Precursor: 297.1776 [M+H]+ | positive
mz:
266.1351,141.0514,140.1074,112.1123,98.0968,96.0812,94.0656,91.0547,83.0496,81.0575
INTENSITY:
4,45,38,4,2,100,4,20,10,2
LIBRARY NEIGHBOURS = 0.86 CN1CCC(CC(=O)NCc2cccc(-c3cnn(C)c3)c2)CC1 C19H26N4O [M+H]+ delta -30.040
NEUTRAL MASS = 296.1700
CANDIDATE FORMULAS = C16H22F2N2O (+1.0 ppm), C11H25FN4O2S (+7.1 ppm), C15H30Cl2O (+10.0 ppm); 18 CHNOPSFCl formulas within 10 ppm
FORMULA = C16H22F2N2O
NEUTRAL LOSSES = CH5N (methylamine) to 266.1351
SMILES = CN1CCC(CC(=O)NC(c2ccccc2)C(F)F)CC1
NAME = N-(2,2-difluoro-1-phenylethyl)-2-(1-methylpiperidin-4-yl)acetamide
INSTRUMENT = Bruker timsTOF Pro 2
COLLISION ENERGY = 40 eV
CCS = 169.3
